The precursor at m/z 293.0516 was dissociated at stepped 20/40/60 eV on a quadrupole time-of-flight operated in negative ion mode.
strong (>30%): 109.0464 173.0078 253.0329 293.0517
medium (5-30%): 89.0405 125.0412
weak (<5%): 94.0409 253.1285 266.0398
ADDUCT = [M-H]-
FORMULA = C12H11FN4O2S
RDBE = 9
GROUPS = nitrile; sulfonamide; benzene ring; pyrazole; aryl fluoride
NAME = N-[1-(cyanomethyl)-1H-pyrazol-4-yl]-3-fluoro-5-methylbenzene-1-sulfonamide
SMILES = Cc1cc(F)cc(S(=O)(=O)Nc2cnn(CC#N)c2)c1
